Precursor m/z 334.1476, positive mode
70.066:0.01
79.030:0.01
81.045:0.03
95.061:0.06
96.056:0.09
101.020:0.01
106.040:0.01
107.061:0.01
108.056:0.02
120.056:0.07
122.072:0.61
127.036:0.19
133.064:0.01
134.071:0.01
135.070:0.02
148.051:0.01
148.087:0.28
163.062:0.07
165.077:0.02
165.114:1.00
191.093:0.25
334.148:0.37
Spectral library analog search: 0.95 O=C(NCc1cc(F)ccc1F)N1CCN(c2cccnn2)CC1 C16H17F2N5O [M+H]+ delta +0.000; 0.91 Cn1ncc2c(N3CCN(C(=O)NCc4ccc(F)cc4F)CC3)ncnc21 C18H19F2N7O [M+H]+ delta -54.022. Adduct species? [M+H]+. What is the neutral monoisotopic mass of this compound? 333.1401. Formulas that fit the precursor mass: C16H17F2N5O (+0.6 ppm), C18H23NO3S (+1.4 ppm), C18H21ClFN3 (-1.4 ppm), C12H25F2NO5S (-5.5 ppm); 47 CHNOPSFCl formulas within 10 ppm. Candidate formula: C16H17F2N5O. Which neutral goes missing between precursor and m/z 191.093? C7H7F2N. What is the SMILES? O=C(NCc1ccc(F)c(F)c1)N1CCN(c2cccnn2)CC1. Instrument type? Bruker timsTOF Pro 2. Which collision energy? stepped 20/40/60 eV. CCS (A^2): 164.7.
